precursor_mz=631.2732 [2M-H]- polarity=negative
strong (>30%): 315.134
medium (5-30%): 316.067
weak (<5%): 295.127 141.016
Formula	C15H19F3N2O2
Name	5-hydroxy-N-[(1-methylpiperidin-4-yl)methyl]-2-(trifluoromethyl)benzamide
Smiles	CN1CCC(CNC(=O)c2cc(O)ccc2C(F)(F)F)CC1
Instrument	Bruker timsTOF Pro 2
Collision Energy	20/40/60 eV combined
Ccs	233.3
